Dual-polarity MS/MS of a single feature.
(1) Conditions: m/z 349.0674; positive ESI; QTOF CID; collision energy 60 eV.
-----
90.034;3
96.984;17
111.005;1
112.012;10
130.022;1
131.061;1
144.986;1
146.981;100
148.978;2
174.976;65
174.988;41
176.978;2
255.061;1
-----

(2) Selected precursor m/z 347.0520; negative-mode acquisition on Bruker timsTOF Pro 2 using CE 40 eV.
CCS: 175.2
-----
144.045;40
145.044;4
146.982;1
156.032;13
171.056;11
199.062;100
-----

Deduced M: 348.0601 from 349.0674 as [M+H]+, 348.0593 from 347.0520 as [M-H]-.
1. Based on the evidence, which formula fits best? C16H11ClF2N4O
2. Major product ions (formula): from the [M-H]- precursor, 199.062 C10H7N4O-
3. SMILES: c1(F)cc(Cl)c(C(=O)Nc2ccccc2-c2nc(C)n[nH]2)cc1F
4. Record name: 2-chloro-4,5-difluoro-N-[2-(3-methyl-1H-1,2,4-triazol-5-yl)phenyl]benzamide
